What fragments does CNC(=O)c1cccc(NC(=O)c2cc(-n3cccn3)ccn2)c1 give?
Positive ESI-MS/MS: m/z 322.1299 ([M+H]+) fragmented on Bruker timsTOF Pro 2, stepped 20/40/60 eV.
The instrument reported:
69.0449,11% <C3H5N2+> | 76.0183,26% <C5H2N+> | 90.0341,4% <C6H4N+> | 92.0500,3% <C6H6N+> | 106.0653,5% <C7H8N+> | 117.0450,8% <C7H5N2+> | 118.0527,8% <C7H6N2+> | 123.0559,2% <C6H7N2O+> | 133.0763,39% <C8H9N2+> | 144.0559,100% <C8H6N3+> | 148.0756,3% | 172.0508,6% <C9H6N3O+> | 181.0759,3% <C12H9N2+> | 181.0979,6% | 235.0978,3% <C14H11N4+> | 236.0819,7% <C14H10N3O+> | 263.0919,3% <C15H11N4O+> | 291.0882,76% <C16H11N4O2+> | 304.1194,15% <C17H14N5O+> | 322.1303,19% <C17H16N5O2+>
